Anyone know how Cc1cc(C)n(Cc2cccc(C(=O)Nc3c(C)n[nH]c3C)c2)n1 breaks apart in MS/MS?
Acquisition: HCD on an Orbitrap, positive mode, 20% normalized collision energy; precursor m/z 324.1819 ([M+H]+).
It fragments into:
Peak m/z     RA
119.049      5
136.051      31
213.102      24
228.113      30
231.113      18
324.182      100
